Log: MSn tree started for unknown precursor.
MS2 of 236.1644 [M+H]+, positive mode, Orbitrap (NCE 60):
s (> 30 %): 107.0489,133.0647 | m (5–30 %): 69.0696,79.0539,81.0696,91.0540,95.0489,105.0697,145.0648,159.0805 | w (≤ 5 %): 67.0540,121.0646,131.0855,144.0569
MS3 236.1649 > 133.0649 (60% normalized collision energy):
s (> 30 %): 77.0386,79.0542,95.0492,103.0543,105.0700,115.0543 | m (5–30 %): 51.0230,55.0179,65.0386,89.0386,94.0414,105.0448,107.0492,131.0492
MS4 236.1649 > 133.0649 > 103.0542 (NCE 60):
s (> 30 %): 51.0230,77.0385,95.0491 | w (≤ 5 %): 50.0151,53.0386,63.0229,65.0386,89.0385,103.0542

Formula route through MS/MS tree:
C14H22NO2+ -(C5H13NO)-> C9H9O+ -(CH2O)-> C8H7+
Which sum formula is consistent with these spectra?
C14H21NO2
State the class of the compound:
Organic oxygen compounds > Organooxygen compounds > Alcohols and polyols
Structure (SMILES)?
NCC(c1ccc(O)cc1)C1(O)CCCCC1
